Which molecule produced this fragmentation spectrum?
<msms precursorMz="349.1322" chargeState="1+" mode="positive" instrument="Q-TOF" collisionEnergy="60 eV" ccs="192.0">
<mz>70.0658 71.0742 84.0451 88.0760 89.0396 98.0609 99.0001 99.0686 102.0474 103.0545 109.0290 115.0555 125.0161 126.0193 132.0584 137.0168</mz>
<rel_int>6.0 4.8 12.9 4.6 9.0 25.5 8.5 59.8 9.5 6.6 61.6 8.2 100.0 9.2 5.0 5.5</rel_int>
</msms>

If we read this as [M+H]+, the neutral should be 349.1322 - 1.0073 = 348.1249 Da.
90 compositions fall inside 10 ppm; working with C18H21ClN2O3 (+2.5 ppm; RDBE 9).
Breaking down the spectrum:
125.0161 C7H6Cl+, loss of C11H16N2O3; chlorobenzyl
109.0290 C6H5O2+, loss of C12H17ClN2O
99.0686 C5H9NO+, loss of C13H13ClNO2
98.0609 C5H8NO+, loss of C13H14ClNO2
84.0451 C4H6NO+, loss of C14H16ClNO2
Annotated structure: N-[(4-chlorophenyl)(4-methylmorpholin-2-yl)methyl]-3-methylfuran-2-carboxamide (C18H21ClN2O3), Cc1ccoc1C(=O)NC(c1ccc(Cl)cc1)C1CN(C)CCO1
Remember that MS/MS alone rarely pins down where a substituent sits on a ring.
